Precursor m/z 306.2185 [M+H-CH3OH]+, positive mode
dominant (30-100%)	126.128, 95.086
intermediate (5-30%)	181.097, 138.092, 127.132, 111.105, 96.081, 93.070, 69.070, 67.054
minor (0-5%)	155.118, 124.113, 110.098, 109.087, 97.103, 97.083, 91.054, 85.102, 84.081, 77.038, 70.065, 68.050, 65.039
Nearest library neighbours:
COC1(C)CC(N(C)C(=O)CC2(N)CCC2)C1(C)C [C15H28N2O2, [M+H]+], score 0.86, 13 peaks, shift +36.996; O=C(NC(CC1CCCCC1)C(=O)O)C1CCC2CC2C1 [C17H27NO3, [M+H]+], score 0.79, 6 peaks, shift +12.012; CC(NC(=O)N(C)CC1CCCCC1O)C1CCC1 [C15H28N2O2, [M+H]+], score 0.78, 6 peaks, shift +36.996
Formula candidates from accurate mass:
C15H32FN3O4 (-0.7 ppm), C18H31N3O3 (+2.7 ppm), C18H34ClF2N (+7.9 ppm), C23H31NO (-9.3 ppm); 16 CHNOPSFCl formulas within 10 ppm
What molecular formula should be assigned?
C18H31N3O3
Which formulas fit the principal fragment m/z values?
138.092 C8H12NO+; 126.128 C8H16N+; 111.105 C7H13N+; 96.081 C6H10N+; 95.086 C7H11+; 93.070 C7H9+; 69.070 C5H9+; 67.054 C5H7+
Compound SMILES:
COC1(C)CC(N(C)C(=O)NC(C)Cc2c(C)noc2C)C1(C)C
MS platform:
Bruker timsTOF Pro 2
CE:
40 eV
CCS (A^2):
169.7
